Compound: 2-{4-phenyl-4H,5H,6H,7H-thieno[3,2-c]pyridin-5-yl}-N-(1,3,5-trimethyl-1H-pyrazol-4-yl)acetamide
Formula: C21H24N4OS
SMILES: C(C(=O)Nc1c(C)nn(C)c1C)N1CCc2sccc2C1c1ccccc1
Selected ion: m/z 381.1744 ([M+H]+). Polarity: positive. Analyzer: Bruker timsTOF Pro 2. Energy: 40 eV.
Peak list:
strong (>30%): 138.1032 152.0824 195.1246
medium (5-30%): 124.0873 126.1029 165.0705 166.0978 199.0580
CCS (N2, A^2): 190.7
